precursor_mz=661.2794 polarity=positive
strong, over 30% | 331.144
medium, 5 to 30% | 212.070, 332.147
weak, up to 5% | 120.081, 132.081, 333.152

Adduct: [2M+H]+
Formula: C21H18N2O2
Fragments: 331.144 C21H19N2O2+, 212.070 C13H10NO2+, 132.081 C9H10N+
Groups: amide, benzene ring, pyridine
Smiles: O=C(COc1ccc(-c2ccccc2)nc1)N1CCc2ccccc21
Instrument: Bruker timsTOF Pro 2
Collision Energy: 20/40/60 eV combined
Ccs: 243.5
